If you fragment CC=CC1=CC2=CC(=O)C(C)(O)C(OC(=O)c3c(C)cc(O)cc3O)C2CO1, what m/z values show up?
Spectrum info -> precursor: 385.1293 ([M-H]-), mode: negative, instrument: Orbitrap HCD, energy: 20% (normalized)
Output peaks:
strong (>30%): 149.0244 [C8H5O3-]
medium (5-30%): 167.0350 [C8H7O4-]
weak (<5%): 105.0346 [C7H5O-]
